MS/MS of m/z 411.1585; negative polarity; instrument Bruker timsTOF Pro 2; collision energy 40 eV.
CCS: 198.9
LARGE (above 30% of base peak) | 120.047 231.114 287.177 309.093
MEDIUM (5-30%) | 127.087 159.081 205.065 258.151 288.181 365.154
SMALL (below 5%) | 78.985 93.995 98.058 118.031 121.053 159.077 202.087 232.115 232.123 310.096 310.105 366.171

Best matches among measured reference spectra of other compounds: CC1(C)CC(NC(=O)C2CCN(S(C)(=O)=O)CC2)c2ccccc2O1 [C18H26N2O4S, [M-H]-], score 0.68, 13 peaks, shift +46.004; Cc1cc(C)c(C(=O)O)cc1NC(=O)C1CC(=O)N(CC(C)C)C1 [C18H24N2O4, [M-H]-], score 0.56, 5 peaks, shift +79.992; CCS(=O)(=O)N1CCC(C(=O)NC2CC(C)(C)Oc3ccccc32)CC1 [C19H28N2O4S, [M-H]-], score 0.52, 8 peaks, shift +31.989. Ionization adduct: [M+HCOO]-. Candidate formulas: C18H26N2O4S (-2.8 ppm), C26H22O2 (-4.6 ppm), C16H29ClFN2O2P (-9.9 ppm); 75 CHNOPSFCl formulas within 10 ppm. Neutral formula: C18H26N2O4S. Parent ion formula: C19H27N2O6S-. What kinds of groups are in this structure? amide, sulfonamide, benzene ring, piperidine. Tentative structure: CC1(C)CC(NC(=O)C2CCCN(S(C)(=O)=O)C2)c2ccccc2O1. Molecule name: N-(2,2-dimethyl-3,4-dihydro-2H-1-benzopyran-4-yl)-1-methanesulfonylpiperidine-3-carboxamide.
